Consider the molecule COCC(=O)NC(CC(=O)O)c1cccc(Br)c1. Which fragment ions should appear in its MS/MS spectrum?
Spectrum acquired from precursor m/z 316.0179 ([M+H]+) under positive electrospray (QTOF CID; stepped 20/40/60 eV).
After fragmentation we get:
Abundant (> 30 %): [90.056 [C3H8NO2+] 102.047 [C8H6+] 156.965 [C6H6Br+] 184.960 208.960 [C9H6BrO+] 255.998 [C10H11BrNO2+]]
Less abundant (5–30 %): [77.040 [C6H5+] 130.043 [C9H6O+] 168.966 [C7H6Br+] 180.965 [C8H6Br+] 183.976 [C7H7BrN+] 195.977 [C8H7BrN+] 226.971 [C9H8BrO2+] 228.003 [C9H11BrNO+] 265.982 [C11H9BrNO2+] 298.008 [C12H13BrNO3+]]
